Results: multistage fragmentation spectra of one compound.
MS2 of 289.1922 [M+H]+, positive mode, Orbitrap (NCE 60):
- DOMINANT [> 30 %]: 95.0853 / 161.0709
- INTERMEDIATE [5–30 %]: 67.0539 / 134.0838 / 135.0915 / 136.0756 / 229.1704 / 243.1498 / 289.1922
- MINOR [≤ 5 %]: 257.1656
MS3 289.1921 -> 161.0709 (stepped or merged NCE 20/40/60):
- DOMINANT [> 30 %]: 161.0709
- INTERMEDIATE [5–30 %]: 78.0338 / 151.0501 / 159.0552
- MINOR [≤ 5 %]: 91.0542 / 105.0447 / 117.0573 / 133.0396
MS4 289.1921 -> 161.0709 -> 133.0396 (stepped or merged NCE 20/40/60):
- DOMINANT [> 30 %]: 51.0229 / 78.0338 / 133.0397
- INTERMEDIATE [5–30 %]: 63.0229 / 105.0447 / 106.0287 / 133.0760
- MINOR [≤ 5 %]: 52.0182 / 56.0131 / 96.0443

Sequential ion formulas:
C17H25N2O2+ -(C8H16O)-> C9H9N2O+ -(C2H4)-> C7H5N2O+
- Determine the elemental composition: C17H24N2O2
- Candidate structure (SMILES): COCC1(C(=O)Nc2cnc3c(c2)CCC3)CCCCC1
